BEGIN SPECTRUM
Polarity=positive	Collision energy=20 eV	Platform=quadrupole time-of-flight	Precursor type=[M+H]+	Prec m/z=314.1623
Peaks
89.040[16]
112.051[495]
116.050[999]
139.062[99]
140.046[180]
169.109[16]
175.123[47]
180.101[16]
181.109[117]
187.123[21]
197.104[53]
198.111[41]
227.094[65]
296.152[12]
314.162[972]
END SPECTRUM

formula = C16H19N5O2
smiles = CCCN(Cc1ccc(C#N)cc1)C(=O)Cn1ncn(C)c1=O
